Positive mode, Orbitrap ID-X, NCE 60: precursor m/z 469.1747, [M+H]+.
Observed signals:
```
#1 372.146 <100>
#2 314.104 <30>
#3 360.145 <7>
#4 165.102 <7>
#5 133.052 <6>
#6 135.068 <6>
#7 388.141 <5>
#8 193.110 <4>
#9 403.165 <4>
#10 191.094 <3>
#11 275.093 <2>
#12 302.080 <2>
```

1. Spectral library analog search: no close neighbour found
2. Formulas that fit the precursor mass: C23H25ClN6O3 (-0.5 ppm), C17H28F3N6O2PS (-2.1 ppm), C23H28Cl2F2N4 (+3.2 ppm), C25H34Cl2O2S (+3.8 ppm), C14H29F4N6O3PS (-4.6 ppm); 156 CHNOPSFCl formulas within 5 ppm
3. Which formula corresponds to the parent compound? C23H25ClN6O3
4. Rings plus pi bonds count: 14
5. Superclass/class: Morpholines
6. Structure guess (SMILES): CNC(=O)c1ccccc1Nc1nc(Nc2ccc(N3CCOCC3)cc2OC)ncc1Cl
